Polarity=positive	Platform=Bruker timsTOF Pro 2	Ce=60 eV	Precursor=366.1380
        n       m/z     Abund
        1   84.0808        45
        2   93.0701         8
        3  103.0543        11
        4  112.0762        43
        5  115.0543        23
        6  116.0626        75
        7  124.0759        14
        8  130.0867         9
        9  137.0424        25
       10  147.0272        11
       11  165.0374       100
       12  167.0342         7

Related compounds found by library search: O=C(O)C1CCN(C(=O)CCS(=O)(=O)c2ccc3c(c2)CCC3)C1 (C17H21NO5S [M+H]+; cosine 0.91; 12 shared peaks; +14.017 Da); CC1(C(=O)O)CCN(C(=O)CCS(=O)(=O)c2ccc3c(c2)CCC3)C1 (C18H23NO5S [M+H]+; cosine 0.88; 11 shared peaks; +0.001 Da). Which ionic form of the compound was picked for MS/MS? [M+H]+. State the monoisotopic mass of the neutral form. 365.1297. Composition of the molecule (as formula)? C18H23NO5S. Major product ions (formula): 165.0374 C9H9OS+, 116.0626 C9H8+, 84.0808 C5H10N+. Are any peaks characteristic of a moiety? 84.0808 = tetrahydropyridinium (piperidine type). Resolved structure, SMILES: O=C(O)C1CCCN(C(=O)CCS(=O)(=O)c2ccc3c(c2)CCC3)C1.
